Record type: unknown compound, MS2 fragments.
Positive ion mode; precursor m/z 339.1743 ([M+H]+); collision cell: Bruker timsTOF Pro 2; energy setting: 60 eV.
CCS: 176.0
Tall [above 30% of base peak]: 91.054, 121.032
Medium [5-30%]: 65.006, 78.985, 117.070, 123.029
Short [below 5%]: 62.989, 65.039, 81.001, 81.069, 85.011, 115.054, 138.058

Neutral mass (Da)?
338.1664
Give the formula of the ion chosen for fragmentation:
C17H27N2O3S+
Which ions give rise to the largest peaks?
121.032 C4H9O2S+; 91.054 C7H7+; 78.985 CH3O2S+
Label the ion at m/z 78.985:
CH3O2S+
Mass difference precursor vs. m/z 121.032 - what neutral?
C13H18N2O
What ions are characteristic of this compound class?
91.054 = benzyl/tropylium
Molecular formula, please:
C17H26N2O3S
Sum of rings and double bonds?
6
Can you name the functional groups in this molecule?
sulfone, urea, benzene ring
Inferred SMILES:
c1ccc(CC2CCCC2NC(=O)NCCCS(C)(=O)=O)cc1
